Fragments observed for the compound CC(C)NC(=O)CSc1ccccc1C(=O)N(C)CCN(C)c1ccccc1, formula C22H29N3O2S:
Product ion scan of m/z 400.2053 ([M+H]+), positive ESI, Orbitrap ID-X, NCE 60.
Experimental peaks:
strong (>30%): 192.048 193.055
medium (5-30%): 58.065 72.081 105.033 137.006 152.016 160.076 194.063 293.132
weak (<5%): 134.096 135.998 148.075 163.045 178.032
